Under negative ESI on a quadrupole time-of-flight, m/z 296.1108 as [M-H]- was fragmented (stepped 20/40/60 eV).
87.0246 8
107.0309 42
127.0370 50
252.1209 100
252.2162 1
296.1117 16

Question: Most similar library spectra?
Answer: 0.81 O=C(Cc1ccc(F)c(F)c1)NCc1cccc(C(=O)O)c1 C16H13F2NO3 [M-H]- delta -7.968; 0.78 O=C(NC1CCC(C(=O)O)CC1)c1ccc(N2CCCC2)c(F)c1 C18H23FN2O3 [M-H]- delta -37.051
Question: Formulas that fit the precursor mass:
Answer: C15H17F2NO3 (+1.4 ppm), C8H14F3N7O2 (+6.6 ppm), C13H14F3N5 (-6.9 ppm), C10H20FN3O4S (+7.5 ppm), C21H15NO (+9.1 ppm); 28 CHNOPSFCl formulas within 10 ppm
Question: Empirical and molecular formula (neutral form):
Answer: C15H17F2NO3
Question: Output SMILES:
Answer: C1CCN(C(=O)c2ccc(C(F)F)cc2)C(CC(=O)O)C1
